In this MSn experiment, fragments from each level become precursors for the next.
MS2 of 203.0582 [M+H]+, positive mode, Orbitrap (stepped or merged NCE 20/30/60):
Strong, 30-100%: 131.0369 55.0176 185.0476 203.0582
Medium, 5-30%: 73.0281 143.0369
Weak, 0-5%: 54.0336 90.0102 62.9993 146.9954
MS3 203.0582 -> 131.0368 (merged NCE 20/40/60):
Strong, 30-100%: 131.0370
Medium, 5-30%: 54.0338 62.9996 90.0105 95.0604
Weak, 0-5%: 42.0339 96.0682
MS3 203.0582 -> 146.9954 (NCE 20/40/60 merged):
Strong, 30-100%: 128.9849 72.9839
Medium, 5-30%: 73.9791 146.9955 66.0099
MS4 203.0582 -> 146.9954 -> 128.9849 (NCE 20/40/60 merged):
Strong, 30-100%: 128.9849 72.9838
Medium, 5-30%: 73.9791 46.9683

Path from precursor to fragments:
C8H12ClN2O2+ -(C3H4O2)-> C5H8ClN2+
C8H12ClN2O2+ -(C4H8)-> C4H4ClN2O2+ -(H2O)-> C4H2ClN2O+
1. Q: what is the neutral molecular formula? C8H11ClN2O2
2. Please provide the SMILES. Cc1nn(CCC(=O)O)c(C)c1Cl
